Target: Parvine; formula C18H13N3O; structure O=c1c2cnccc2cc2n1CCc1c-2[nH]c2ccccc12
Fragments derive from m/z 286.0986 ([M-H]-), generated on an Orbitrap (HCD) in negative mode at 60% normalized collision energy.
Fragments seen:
≤ 5 %: 117.0456 [C7H5N2-]; 141.0452 [C9H5N2-]; 145.0407 [C8H5N2O-]; 242.0724 [C16H8N3-]; 270.0688; 283.0743
5–30 %: 41.9980 [CNO-]; 116.0501 [C8H6N-]; 142.0656 [C10H8N-]; 167.0610; 243.0915
> 30 %: 260.0826 [C16H10N3O-]; 271.0750 [C17H9N3O-]; 284.0829; 286.0986 [C18H12N3O-]
